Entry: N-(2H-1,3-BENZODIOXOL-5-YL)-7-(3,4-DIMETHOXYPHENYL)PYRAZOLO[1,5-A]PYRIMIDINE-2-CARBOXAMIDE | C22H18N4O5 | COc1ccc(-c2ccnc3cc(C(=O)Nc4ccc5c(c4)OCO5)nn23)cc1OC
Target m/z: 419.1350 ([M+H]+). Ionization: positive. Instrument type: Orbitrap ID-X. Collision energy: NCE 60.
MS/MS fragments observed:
136.039 51 C7H6NO2+
183.079 41
211.074 86
212.082 45 C12H10N3O+
214.074 56
223.074 48
239.069 58
240.077 85 C13H10N3O2+
241.085 39
253.085 59
256.108 46 C14H14N3O2+
300.098 100
